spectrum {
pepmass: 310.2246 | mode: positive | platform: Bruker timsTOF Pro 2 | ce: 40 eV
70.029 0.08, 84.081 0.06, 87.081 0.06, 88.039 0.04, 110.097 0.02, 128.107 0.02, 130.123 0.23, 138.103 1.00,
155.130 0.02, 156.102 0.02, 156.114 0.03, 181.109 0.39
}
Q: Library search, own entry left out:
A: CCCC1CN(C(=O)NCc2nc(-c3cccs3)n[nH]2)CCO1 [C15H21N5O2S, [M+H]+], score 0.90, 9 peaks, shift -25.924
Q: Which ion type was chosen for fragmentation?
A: [M+H]+
Q: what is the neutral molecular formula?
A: C15H27N5O2
Q: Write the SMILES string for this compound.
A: CCC1(C)CN(C(=O)NCc2n[nH]c(C(C)(C)C)n2)CCO1
